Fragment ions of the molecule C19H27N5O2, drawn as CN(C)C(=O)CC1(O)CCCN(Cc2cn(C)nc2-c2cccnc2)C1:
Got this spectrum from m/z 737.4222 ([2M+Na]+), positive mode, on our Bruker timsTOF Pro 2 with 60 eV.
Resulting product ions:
30-100%: 172.087 [C10H10N3+]	380.206 [C19H27N5NaO2+] | 5-30%: 293.136 [C15H18N4NaO+] | 0-5%: 84.079 [C5H10N+]	273.169 [C13H22N4NaO+]
CCS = 267.3
